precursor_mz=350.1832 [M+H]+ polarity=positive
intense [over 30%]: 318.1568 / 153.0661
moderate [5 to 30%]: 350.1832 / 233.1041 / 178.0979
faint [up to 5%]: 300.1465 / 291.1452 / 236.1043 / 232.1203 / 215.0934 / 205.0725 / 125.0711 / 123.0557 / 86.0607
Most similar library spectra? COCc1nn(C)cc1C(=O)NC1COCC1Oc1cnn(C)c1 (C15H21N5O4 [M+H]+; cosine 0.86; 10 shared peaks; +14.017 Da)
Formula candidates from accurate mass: C16H23N5O4 (+2.6 ppm), C16H24ClN7 (-6.4 ppm), C13H27N5O4S (-7.0 ppm); 35 CHNOPSFCl formulas within 10 ppm
MolecularFormula: C16H23N5O4
Write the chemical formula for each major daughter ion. 318.1568 C15H20N5O3+; 178.0979 C9H12N3O+; 153.0661 C7H9N2O2+; 123.0557 C6H7N2O+
Tentative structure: CCn1cc(OC2COCC2NC(=O)c2cn(C)nc2COC)cn1
Which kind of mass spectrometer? Bruker timsTOF Pro 2
Which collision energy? 20 eV
Collision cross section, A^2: 181.8
